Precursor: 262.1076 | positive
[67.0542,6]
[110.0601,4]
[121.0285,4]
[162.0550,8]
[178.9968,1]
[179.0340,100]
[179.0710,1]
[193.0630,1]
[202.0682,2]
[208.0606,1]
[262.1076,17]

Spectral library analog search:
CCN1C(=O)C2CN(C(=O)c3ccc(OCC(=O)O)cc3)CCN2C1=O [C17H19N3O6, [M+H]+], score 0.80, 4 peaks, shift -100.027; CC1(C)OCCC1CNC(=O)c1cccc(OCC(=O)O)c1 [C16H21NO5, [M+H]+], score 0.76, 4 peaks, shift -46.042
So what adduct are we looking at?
[M+H]+
Neutral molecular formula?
C14H15NO4
Give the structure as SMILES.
O=C(O)COc1ccc(C(=O)N2CC=CCC2)cc1
Instrument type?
Orbitrap ID-X
CE:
30% (normalized)
